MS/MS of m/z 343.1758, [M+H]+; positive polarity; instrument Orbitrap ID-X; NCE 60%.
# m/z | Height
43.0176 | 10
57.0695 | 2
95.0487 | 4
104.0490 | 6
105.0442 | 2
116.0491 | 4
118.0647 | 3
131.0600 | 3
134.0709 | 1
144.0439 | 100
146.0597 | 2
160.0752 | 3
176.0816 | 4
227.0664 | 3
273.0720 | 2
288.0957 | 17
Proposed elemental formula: C18H22N4O3. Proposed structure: c1ccc(-c2noc(C)c2C(=O)NNC(=O)NC2CCCCC2)cc1. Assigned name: N-cyclohexyl-2-[(5-methyl-3-phenylisoxazol-4-yl)carbonyl]hydrazinecarboxamide.
